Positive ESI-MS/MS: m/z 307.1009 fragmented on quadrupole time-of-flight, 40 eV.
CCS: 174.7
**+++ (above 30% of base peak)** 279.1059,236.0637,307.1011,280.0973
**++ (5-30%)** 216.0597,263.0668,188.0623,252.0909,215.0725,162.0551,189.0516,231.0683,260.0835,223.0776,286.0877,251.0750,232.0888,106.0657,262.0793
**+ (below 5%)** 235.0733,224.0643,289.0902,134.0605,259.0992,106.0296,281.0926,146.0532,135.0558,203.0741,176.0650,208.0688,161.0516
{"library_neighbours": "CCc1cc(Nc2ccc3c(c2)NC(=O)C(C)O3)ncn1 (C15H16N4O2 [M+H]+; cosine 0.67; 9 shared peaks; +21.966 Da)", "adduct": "[M+H]+", "formula": "C14H12F2N4O2", "rdbe": "10", "smiles": "CC1Oc2ccc(Nc3cc(C(F)F)ncn3)cc2NC1=O"}
